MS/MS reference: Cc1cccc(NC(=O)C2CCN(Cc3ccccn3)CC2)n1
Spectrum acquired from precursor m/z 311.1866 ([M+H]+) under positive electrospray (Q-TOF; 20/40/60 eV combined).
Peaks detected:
m/z	интенсивность	отнесение
92.050	26	C6H6N+
93.057	14	C6H7N+
109.076	12	C6H9N2+
110.061	8	C6H8NO+
121.076	11	C7H9N2+
175.123	11	C11H15N2+
203.118	100	C12H15N2O+
311.187	56	C18H23N4O+
CCS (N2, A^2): 172.6
